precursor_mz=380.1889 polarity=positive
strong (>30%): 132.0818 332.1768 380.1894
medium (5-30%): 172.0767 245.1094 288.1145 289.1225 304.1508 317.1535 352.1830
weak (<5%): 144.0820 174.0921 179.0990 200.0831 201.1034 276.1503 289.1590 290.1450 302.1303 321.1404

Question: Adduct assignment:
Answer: [M+H]+
Question: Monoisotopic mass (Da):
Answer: 379.1808
Question: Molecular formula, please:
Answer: C21H22FN5O
Question: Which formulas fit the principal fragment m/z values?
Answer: 317.1535 C20H19N3O+, 289.1225 C18H15N3O+, 172.0767 C11H10NO+
Question: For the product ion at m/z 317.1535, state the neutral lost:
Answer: CH4FN2
Question: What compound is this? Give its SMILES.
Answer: n1nc(C(=O)N2CCCN(C)c3ccc(F)cc32)c(C)n1-c1ccc(C)cc1
Question: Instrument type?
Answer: Bruker timsTOF Pro 2
Question: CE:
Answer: 20 eV
Question: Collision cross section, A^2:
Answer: 191.6
